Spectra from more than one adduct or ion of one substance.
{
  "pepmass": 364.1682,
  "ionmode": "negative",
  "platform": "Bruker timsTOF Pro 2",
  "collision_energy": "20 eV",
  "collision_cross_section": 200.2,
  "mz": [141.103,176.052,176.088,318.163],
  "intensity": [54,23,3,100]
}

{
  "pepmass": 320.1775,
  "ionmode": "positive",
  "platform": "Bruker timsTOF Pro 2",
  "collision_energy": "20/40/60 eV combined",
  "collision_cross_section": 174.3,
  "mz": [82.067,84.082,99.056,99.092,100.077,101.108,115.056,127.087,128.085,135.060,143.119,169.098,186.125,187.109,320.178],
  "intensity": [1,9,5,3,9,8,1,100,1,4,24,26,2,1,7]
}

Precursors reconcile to 319.1700 from 364.1682 as [M+HCOO]-, 319.1702 from 320.1775 as [M+H]+.
formula: C17H22FN3O2
fragments: from the [M+H]+ precursor, 169.098 C8H13N2O2+, 143.119 C7H15N2O+, 127.087 C6H11N2O+, 100.077 C5H10NO+, 84.082 C5H10N+
name: 4-acetyl-N-[2-(3-fluorophenyl)cyclopropyl]-1,4-diazepane-1-carboxamide
smiles: CC(=O)N1CCCN(C(=O)NC2CC2c2cccc(F)c2)CC1
